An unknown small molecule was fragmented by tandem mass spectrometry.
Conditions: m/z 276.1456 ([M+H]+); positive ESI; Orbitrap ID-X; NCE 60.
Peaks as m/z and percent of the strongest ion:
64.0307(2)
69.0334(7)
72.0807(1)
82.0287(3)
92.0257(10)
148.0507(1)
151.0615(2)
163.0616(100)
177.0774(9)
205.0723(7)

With [M+H]+ as the ion type, we get M = 276.1456 - 1.0073 = 275.1383.
5 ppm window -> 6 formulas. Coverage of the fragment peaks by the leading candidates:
C13H17N5O2 +0.4 ppm, 100%
C13H25NOS2 +2.1 ppm, 92%
C8H18ClN9 +3.5 ppm, 88%
m/z 148.0507 is explained by C13H17N5O2 as C7H6N3O+; no subformula of C13H25NOS2 matches it.
Final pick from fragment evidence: C13H17N5O2, at +0.4 ppm, RDBE 8.
Product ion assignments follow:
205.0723 C9H9N4O2+, loss of pyrrolidine (C4H9N)
177.0774 C8H9N4O+, loss of C5H9NO
163.0616 C7H7N4O+, loss of C6H11NO
92.0257 C6H4O+, loss of C7H14N5O
82.0287 C4H4NO+, loss of C9H14N4O
69.0334 C4H5O+, loss of C9H13N5O
Which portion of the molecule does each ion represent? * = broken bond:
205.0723 *C(=O)CCc1nnc2ccc(OC)nn12
177.0774 *CCc1nnc2ccc(OC)nn12
163.0616 *Cc1nnc2ccc(OC)nn12
ID: COc1ccc2nnc(CCC(=O)N3CCCC3)n2n1  FORMULA: C13H17N5O2
